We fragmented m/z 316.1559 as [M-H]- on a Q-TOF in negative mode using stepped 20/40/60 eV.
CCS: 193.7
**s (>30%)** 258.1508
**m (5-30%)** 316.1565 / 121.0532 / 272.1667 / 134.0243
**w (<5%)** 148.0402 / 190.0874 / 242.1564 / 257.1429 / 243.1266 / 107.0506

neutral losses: CO2 (carbon dioxide) to 272.1667
formula: C18H23NO4
smiles: CC1=CCC(C)(C(=O)Nc2ccc(OCC(=O)O)cc2C)CC1
name: 2-[4-(1,4-dimethylcyclohex-3-ene-1-amido)-3-methylphenoxy]acetic acid
